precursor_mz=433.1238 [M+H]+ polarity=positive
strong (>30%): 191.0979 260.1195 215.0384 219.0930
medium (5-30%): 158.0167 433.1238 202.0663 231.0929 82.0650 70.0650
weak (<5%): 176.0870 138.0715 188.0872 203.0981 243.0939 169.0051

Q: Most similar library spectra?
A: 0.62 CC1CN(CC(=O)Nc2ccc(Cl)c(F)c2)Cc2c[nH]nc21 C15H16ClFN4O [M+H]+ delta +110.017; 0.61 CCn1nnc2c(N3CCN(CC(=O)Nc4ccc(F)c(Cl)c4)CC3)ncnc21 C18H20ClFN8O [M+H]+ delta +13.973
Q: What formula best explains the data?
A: C21H19ClF2N4O2
Q: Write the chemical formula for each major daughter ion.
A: 260.1195 C14H15FN3O+; 215.0384 C9H9ClFN2O+; 191.0979 C11H12FN2+
Q: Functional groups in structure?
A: amide; lactam; tertiary amine; benzene ring; piperidine; aryl fluoride; aryl chloride
Q: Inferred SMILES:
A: O=C(CN1CCC2(CC1)N=C(c1cccc(F)c1)C(=O)N2)Nc1ccc(F)c(Cl)c1
Q: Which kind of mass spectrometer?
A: Orbitrap ID-X
Q: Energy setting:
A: 30% (normalized)
